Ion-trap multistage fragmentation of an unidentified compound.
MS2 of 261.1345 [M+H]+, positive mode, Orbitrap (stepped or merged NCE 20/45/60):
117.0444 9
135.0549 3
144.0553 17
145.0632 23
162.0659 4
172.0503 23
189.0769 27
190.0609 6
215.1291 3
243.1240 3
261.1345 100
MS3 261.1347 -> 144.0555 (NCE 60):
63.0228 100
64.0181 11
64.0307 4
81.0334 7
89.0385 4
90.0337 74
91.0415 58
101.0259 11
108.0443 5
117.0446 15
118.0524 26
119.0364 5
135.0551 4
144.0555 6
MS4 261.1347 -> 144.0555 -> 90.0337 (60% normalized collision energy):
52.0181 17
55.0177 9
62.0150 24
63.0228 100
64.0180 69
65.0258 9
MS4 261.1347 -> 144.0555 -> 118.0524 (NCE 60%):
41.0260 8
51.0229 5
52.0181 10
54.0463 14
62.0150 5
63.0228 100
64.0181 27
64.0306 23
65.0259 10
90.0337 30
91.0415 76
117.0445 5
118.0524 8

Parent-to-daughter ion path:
C13H17N4O2+ -(C5H11NO2)-> C8H6N3+ -(C2H2N2)-> C6H4N+
C13H17N4O2+ -(C5H11NO2)-> C8H6N3+ -(CN)-> C7H6N2+
Formula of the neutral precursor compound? C13H16N4O2. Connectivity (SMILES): c12ccc(C(=O)NC(CC)CO)cc1ncnc2N.
